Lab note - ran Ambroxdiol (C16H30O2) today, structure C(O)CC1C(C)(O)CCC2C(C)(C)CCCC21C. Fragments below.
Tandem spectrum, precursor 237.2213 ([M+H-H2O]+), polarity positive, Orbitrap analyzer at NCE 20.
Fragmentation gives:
**STRONG [above 30% of base peak]** 81.0694 [C6H9+], 95.0851 [C7H11+], 109.1008 [C8H13+], 123.1165 [C9H15+], 137.1322 [C10H17+], 149.1321 [C11H17+], 193.1949 [C14H25+], 219.2108 [C16H27+], 237.2213 [C16H29O+]
**MEDIUM [5-30%]** 69.0695 [C5H9+], 85.0644 [C5H9O+], 163.1479 [C12H19+]
